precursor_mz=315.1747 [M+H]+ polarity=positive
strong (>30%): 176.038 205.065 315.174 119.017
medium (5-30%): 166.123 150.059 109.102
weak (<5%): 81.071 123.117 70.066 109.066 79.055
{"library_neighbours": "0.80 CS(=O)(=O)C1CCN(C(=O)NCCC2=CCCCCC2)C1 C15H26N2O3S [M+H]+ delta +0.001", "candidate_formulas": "C15H23F5O (+1.6 ppm), C20H23FO2 (-2.5 ppm), C15H26N2O3S (+3.2 ppm), C15H26F4S (-5.4 ppm); 32 CHNOPSFCl formulas within 10 ppm", "formula": "C15H26N2O3S", "smiles": "CN(C(=O)NCC(C)(C)C1=CCCC1)C1CCS(=O)(=O)C1", "name": "1-[2-(cyclopent-1-en-1-yl)-2-methylpropyl]-3-(1,1-dioxo-1lambda6-thiolan-3-yl)-3-methylurea", "instrument": "Bruker timsTOF Pro 2", "collision_energy": "20/40/60 eV combined", "ccs": "172.4"}
